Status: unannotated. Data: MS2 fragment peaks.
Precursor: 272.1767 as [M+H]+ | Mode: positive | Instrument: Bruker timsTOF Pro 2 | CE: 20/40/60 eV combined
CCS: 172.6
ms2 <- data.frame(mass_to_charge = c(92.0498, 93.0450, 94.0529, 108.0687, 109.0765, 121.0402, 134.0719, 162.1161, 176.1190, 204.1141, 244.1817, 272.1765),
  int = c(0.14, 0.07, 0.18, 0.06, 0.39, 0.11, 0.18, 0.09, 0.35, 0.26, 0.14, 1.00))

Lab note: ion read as [M+H]+, so M = 272.1767 - 1.0073 = 271.1694 Da.
Within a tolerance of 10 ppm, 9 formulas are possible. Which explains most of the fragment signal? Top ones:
C13H22FN3O2 -0.7 ppm, 47%
C16H21N3O +3.5 ppm, 100%
C13H25N3OS -8.9 ppm, 47%
C9H18FN9 +9.2 ppm, 74%
A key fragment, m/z 244.1817, matches C15H22N3+ derived from C16H21N3O and has no counterpart in C9H18FN9.
Consensus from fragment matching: C16H21N3O (+3.5 ppm error, RDBE 8).
Peak-by-peak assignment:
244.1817 C15H22N3+, loss of carbon monoxide (CO)
204.1141 C11H14N3O+, loss of C5H8
176.1190 C10H14N3+, loss of C6H8O
162.1161 C10H14N2+, loss of C6H8NO
134.0719 C7H8N3+, loss of C9H14O
121.0402 C6H5N2O+, loss of C10H17N
94.0529 C5H6N2+, loss of C11H16NO
93.0450 C5H5N2+, loss of C11H17NO
92.0498 C6H6N+, loss of C10H16N2O
The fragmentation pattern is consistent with C1C2CC1N(C(=O)c1ccnc(NC3CCCC3)c1)C2, formula C16H21N3O.
